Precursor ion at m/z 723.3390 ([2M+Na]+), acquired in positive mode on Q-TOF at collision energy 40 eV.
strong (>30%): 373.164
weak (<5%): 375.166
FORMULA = C20H22N4O2
